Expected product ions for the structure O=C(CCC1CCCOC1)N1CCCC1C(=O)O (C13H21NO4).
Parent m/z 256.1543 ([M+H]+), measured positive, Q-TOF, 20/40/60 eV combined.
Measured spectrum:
256.155 100 C13H22NO4+
116.071 85 C5H10NO2+
70.065 59 C4H8N+
97.065 58 C6H9O+
141.092 28 C8H13O2+
95.086 21 C7H11+
123.081 15 C8H11O+
79.054 9 C6H7+
67.054 8 C5H7+
81.070 6 C6H9+
77.039 5 C6H5+
93.070 4 C7H9+
99.044 3 C5H7O2+
238.146 2 C13H20NO3+
91.054 2 C7H7+
